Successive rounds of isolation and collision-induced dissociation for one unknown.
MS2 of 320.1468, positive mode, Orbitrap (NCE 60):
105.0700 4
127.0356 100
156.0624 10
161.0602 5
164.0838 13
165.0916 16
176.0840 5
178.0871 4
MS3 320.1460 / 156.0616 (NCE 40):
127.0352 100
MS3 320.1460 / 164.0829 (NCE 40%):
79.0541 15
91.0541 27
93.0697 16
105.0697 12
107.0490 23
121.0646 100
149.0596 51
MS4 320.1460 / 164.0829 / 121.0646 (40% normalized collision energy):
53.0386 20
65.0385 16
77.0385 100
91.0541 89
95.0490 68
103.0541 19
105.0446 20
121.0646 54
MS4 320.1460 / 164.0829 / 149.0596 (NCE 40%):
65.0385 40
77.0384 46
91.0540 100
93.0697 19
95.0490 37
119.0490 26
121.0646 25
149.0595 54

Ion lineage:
C18H20F2NO2+, minus C10H12O2 gives C8H8F2N+
C18H20F2NO2+, minus C8H8F2N gives C10H12O2+, minus C2H3O gives C8H9O+
C18H20F2NO2+, minus C8H8F2N gives C10H12O2+, minus CH3 gives C9H9O2+
- Adduct: [M+H]+
- Elemental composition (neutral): C18H19F2NO2
- Identity: 2-[(3,5-difluorophenyl)methyl]-6,7-dimethoxy-1,2,3,4-tetrahydroisoquinoline
- Which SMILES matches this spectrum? COc1cc2c(cc1OC)CN(Cc1cc(F)cc(F)c1)CC2
